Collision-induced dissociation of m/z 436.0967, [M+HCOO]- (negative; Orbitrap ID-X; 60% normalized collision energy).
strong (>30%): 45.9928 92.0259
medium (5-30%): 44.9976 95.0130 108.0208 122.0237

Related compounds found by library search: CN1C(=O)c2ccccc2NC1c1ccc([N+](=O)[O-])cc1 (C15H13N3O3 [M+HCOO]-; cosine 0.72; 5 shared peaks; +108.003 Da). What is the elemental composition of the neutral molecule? C21H17N3O3S. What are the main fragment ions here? 45.9928 NO2-. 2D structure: CN(C(=O)c1ccccc1[N+](=O)[O-])C(c1cccs1)c1c[nH]c2ccccc12.
